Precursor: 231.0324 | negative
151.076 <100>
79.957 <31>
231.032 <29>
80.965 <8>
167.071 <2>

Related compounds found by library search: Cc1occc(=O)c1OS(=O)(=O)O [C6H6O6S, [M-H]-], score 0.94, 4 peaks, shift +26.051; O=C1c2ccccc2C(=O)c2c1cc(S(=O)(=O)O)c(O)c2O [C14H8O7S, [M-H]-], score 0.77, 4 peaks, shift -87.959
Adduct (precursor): [M-H]-
Possible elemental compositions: C7H9ClF4N2 (+2.7 ppm), C9H12O5S (-3.7 ppm), C5H6ClFN8 (+3.8 ppm); 12 CHNOPSFCl formulas within 5 ppm
Suggest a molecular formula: C9H12O5S
Rings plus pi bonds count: 4
Structure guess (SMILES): Cc1cc(OS(=O)(=O)O)c(C)c(O)c1C
Instrument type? Orbitrap ID-X
Which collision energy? NCE 30
